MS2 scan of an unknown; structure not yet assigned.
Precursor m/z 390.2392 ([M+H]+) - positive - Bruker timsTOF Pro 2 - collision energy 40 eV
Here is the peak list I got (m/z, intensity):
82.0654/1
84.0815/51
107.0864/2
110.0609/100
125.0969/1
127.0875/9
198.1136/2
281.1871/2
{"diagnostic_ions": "84.0815 = tetrahydropyridinium (piperidine type)", "formula": "C21H31N3O4", "rdbe": "8", "groups": "urea; pyridine; piperidine", "smiles": "Cc1cnccc1OC1CCN(C(=O)NC2CCOC3(CCOCC3)C2)CC1"}
